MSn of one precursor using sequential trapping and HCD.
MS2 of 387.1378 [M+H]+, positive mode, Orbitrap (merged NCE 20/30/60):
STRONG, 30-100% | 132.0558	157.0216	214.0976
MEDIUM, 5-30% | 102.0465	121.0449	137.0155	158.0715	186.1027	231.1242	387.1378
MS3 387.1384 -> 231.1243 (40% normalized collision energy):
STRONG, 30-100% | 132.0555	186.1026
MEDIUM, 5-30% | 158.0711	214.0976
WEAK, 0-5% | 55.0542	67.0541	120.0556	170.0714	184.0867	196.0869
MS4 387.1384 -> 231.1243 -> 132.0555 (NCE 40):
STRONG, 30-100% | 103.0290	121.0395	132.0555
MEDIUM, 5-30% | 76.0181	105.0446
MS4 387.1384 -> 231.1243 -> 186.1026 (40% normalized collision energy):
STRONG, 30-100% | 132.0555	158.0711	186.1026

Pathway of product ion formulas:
C20H21ClFN4O+ -(C8H6ClF)-> C12H15N4O+ -(C5H9NO)-> C7H6N3+
C20H21ClFN4O+ -(C8H6ClF)-> C12H15N4O+ -(CH3NO)-> C11H12N3+
So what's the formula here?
C20H20ClFN4O
Which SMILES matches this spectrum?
CC(NC(=O)C1CCN(c2ccc(C#N)cn2)CC1)c1ccc(Cl)c(F)c1
